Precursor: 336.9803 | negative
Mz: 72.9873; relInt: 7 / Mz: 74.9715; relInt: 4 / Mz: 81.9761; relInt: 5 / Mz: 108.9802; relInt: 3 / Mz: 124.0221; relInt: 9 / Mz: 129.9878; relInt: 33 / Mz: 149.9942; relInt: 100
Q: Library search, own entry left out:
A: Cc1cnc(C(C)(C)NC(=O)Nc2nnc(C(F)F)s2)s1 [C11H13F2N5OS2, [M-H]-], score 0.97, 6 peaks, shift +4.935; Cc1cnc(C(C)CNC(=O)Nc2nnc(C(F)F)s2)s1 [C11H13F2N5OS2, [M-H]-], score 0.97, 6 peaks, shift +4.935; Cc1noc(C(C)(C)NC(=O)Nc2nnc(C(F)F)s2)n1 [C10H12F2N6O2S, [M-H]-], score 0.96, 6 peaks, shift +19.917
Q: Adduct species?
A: [M-H]-
Q: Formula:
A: C10H9ClF2N4OS2
Q: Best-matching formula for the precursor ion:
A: C10H8ClF2N4OS2-
Q: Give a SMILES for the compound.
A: CC(NC(=O)Nc1nnc(C(F)F)s1)c1ccc(Cl)s1
Q: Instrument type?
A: Bruker timsTOF Pro 2
Q: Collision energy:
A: 40 eV
Q: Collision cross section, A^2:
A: 173.0
